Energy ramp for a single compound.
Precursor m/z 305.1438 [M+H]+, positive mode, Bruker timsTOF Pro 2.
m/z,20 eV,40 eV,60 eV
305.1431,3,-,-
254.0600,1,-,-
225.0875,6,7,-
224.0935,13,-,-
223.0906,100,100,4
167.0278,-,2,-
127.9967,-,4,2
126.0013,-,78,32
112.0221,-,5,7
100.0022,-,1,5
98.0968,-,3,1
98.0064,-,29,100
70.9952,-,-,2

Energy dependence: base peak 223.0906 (C11H15N2OS+) at low CE -> 98.0064 (C4H4NS+) at high CE.
FRAGMENTS	223.0906 C11H15N2OS+; 126.0013 C5H4NOS+; 98.0064 C4H4NS+
FORMULA	C15H20N4OS
SMILES	Cc1cnn(CC2CCCCN2C(=O)c2cnc(C)s2)c1
NAME	1-(2-methyl-1,3-thiazole-5-carbonyl)-2-[(4-methyl-1H-pyrazol-1-yl)methyl]piperidine
